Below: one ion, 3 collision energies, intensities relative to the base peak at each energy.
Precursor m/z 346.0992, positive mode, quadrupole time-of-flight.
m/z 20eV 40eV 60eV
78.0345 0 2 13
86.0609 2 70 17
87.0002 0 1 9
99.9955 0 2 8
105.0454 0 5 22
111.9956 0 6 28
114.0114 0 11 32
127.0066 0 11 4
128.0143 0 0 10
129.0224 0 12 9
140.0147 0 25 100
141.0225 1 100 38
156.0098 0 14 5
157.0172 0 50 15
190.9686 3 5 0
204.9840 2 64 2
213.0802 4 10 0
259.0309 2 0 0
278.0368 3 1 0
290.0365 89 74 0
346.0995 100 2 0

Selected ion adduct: [M+H]+. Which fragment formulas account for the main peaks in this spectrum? 290.0365 C10H13ClN3O3S+; 141.0225 C6H6ClN2+; 127.0066 C5H4ClN2+; 111.9956 C5H3ClN+; 105.0454 C6H5N2+; 86.0609 C4H8NO+; 78.0345 C5H4N+. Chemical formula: C14H20ClN3O3S. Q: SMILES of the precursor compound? O=S(=O)(NCCC1CC1)c1cnc(N2CCOCC2)c(Cl)c1.
